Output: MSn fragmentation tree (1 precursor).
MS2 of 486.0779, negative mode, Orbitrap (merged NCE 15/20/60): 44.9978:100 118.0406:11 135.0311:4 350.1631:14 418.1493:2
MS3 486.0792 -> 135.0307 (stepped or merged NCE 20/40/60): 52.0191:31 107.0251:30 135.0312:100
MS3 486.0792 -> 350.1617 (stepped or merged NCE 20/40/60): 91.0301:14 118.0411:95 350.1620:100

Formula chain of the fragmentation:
C21H21BrN5O4- -(C2HBrO2)-> C19H20N5O2-
Which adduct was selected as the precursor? [M+HCOO]-
Write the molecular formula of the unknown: C20H20BrN5O2
Which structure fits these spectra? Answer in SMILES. c1cc(Br)cc(Cc2nnc3n2CCN(C(=O)c2noc4c2CCCC4)C3)c1
